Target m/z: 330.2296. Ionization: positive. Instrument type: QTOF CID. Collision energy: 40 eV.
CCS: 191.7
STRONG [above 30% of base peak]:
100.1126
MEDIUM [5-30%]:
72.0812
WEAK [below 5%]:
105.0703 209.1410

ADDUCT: [M+H]+
FORMULA: C18H27N5O
FRAGMENTS: 100.1126 C6H14N+, 72.0812 C4H10N+
SMILES: C(Cn1cc(NC(=O)NCc2ccc(C)cc2)cn1)N(CC)CC
